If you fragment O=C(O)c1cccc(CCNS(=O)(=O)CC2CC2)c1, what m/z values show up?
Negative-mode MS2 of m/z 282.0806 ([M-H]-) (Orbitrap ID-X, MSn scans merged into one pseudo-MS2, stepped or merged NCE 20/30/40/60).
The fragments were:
```
61.971;16 <NOS->,
63.962;36 <O2S->,
64.970;12 <HO2S->,
78.973;100 <HNO2S->,
79.981;9 <H2NO2S->,
91.055;13 <C7H7->,
91.981;6 <CH2NO2S->,
119.017;3 <C4H7O2S->,
134.028;63 <C4H8NO2S->,
135.045;19 <C8H7O2->,
184.043;2 <C8H10NO2S->,
238.090;13 <C12H16NO2S->,
282.080;65 <C13H16NO4S->
```
